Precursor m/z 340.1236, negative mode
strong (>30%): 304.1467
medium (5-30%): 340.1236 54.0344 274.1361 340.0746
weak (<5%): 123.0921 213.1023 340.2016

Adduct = [M+Cl]-
Neutral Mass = 305.1540
Candidate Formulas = C8H22ClF2N7O (-0.1 ppm), C16H20FN3O2 (+0.8 ppm), C19H19N3O (+4.5 ppm); 12 CHNOPSFCl formulas within 5 ppm
Formula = C16H20FN3O2
Smiles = CC(C)c1cc(C(=O)NC(CO)c2ccc(F)cc2)n(C)n1
Instrument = Orbitrap ID-X
Collision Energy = stepped or merged NCE 15/20/60
